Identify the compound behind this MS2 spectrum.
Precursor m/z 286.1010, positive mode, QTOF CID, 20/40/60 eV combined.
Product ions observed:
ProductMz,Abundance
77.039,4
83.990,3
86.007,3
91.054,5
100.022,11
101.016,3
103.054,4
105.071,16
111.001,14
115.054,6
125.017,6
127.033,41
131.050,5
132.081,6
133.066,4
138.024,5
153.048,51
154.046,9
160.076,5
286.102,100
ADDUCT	[M+H-CH3OH]+
FORMULA	C16H19N3O2S
GROUPS	amide; methoxy; aniline nitrogen; benzene ring; piperazine; thiazole
SMILES	COC(C(=O)N1CCN(c2nccs2)CC1)c1ccccc1
